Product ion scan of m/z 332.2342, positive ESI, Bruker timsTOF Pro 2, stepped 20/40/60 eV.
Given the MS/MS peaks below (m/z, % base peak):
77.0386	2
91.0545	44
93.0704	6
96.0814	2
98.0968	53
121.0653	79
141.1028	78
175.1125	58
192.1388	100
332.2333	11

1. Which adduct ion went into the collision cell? [M+H]+
2. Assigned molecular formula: C19H29N3O2
3. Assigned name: 3-{[1-(2-methoxyphenyl)cyclobutyl]methyl}-1-[(piperidin-4-yl)methyl]urea
4. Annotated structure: COc1ccccc1C1(CNC(=O)NCC2CCNCC2)CCC1
